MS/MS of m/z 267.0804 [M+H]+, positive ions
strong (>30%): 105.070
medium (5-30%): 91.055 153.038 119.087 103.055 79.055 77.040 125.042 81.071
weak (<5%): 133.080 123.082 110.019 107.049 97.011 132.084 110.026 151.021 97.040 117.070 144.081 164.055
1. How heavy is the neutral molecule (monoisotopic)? 266.0725
2. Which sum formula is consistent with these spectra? C12H14N2O3S
3. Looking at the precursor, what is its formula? C12H15N2O3S+
4. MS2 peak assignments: 153.038 C8H9OS+; 125.042 C7H9S+; 105.070 C8H9+; 103.055 C8H7+; 91.055 C7H7+; 77.040 C6H5+
5. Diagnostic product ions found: 77.040 = phenyl
6. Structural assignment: Cc1ccc(S(=O)(=O)Cc2nonc2C)cc1C
7. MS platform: Bruker timsTOF Pro 2
8. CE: 40 eV
